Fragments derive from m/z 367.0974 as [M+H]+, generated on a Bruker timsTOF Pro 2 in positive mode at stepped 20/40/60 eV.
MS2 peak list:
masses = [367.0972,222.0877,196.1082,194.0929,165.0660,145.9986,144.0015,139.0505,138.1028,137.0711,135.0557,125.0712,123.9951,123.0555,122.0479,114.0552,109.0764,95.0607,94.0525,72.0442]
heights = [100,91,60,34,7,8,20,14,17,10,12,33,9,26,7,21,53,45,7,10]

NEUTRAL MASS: 366.0895
PRECURSOR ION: C16H17ClFN4O3+
FRAGMENTS: 222.0877 C10H12N3O3+; 196.1082 C9H14N3O2+; 194.0929 C9H12N3O2+; 109.0764 C6H9N2+; 95.0607 C5H7N2+
FORMULA: C16H16ClFN4O3
RDBE: 10
GROUPS: amide, lactam, benzene ring, morpholine, pyrazole, aryl fluoride, aryl chloride
SMILES: CN1C(=O)COC(C(=O)Nc2cccc(F)c2Cl)C1c1cnn(C)c1
